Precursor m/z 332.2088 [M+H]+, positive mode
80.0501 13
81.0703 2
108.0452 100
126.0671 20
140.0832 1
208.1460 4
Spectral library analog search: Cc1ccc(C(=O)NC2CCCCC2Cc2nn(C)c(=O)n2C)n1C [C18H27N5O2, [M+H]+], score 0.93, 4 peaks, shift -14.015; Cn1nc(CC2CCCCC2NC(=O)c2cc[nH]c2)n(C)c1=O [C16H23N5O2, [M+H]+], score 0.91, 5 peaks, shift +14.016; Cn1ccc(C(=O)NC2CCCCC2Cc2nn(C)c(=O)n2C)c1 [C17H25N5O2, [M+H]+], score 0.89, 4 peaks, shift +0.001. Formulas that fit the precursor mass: C9H27ClFN9O (+1.2 ppm), C14H26FN5O3 (-1.3 ppm), C17H25N5O2 (+2.1 ppm), C14H29N5O2S (-8.1 ppm); 16 CHNOPSFCl formulas within 10 ppm. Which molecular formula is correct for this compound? C17H25N5O2. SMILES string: Cc1c[nH]cc1C(=O)NC1CCCCC1Cc1nn(C)c(=O)n1C. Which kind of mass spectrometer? Bruker timsTOF Pro 2. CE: 60 eV. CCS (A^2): 182.0.
